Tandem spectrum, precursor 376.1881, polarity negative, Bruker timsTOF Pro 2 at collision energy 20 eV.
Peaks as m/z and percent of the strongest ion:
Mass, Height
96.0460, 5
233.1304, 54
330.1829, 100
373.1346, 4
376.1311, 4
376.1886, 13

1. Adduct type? [M+HCOO]-
2. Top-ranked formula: C18H25N3O3
3. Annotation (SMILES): C1C(NC(=O)NCC2(c3ccc(OC)cc3)CCC2)CC(=O)N1C
